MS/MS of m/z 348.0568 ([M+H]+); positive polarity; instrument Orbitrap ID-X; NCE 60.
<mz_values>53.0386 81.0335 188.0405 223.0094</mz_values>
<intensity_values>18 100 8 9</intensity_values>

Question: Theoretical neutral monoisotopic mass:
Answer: 347.0495
Question: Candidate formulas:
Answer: C16H14ClN3O2S (0.0 ppm), C15H14N3O3PS (+0.5 ppm), C9H13F4N5OS2 (-0.7 ppm), C7H14ClF4N3O6 (-3.5 ppm), C12H12F2N3O5P (+3.6 ppm); 55 CHNOPSFCl formulas within 5 ppm
Question: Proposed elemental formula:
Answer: C16H14ClN3O2S
Question: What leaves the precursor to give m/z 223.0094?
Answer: C6H7NO2
Question: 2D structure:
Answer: O=C(Cc1csc(Nc2cccc(Cl)c2)n1)NCc1ccco1
